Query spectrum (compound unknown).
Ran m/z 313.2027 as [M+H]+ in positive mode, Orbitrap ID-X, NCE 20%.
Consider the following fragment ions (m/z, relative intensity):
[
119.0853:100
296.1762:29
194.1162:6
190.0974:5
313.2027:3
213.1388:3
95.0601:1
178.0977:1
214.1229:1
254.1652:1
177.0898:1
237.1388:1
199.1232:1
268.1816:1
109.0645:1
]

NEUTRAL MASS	312.1950
PRECURSOR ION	C18H25N4O+
FRAGMENTS	296.1762 C18H22N3O+, 194.1162 C9H14N4O+, 190.0974 C10H12N3O+, 119.0853 C9H11+
NEUTRAL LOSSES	H3N (ammonia) to 296.1762
FORMULA	C18H24N4O
RDBE	9
GROUPS	lactam; secondary amine; benzene ring; pyrazole
SMILES	N1C(=O)CCC(NCc2cccc(CC)c2)C1c1cnn(C)c1
